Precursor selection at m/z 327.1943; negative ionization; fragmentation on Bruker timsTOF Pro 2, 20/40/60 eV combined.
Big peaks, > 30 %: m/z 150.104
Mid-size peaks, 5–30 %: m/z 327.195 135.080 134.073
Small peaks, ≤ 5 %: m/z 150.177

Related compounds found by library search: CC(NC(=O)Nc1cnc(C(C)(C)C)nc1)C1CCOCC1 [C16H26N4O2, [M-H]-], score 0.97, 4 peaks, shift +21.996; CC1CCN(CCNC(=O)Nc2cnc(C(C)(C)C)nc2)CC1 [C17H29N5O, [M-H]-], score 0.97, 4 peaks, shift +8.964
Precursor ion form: [M-H]-
Provide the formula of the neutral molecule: C17H24N6O
Proposed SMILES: n1cc(NC(=O)NCc2cccnc2N(C)C)cnc1C(C)(C)C
Record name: 1-(2-tert-butylpyrimidin-5-yl)-3-{[2-(dimethylamino)pyridin-3-yl]methyl}urea
